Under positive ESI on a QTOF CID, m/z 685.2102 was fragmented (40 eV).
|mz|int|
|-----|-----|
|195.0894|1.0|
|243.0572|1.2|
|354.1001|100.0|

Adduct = [2M+Na]+
Formula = C15H17N5O2S
Rdbe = 10
Smiles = c1cc(C)c(C)c(-n2ccnc2S(=O)(=O)Cc2ncnn2C)c1
Name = 5-({[1-(2,3-dimethylphenyl)-1H-imidazol-2-yl]sulfonyl}methyl)-1-methyl-1H-1,2,4-triazole
